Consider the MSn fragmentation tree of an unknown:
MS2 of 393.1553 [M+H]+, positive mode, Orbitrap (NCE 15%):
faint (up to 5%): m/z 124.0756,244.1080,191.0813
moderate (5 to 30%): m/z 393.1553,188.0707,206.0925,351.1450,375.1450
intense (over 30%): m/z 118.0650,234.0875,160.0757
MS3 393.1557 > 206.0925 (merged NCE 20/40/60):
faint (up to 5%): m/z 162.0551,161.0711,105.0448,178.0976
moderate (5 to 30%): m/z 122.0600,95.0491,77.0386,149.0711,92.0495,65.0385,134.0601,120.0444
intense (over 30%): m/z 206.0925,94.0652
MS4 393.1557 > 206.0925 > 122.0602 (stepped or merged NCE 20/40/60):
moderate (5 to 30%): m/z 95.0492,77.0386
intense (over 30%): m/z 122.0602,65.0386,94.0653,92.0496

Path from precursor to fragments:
C21H21N4O4+ -(C11H9NO2)-> C10H12N3O2+ -(C3H4N2O)-> C7H8NO+
formula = C21H20N4O4
smiles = COc1ccccc1NC(=O)Cc1noc(C2Cc3ccccc3N2C(C)=O)n1
